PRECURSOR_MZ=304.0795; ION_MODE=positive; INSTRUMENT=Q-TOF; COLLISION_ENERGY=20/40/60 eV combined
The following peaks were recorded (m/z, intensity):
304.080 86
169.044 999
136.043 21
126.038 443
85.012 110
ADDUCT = [M+H]+
FORMULA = C11H17N3O3S2
SMILES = C1CS(=O)(=O)CCN1C(=O)NCCc1csc(C)n1
NAME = N-[2-(2-methyl-1,3-thiazol-4-yl)ethyl]-1,1-dioxo-1lambda6-thiomorpholine-4-carboxamide
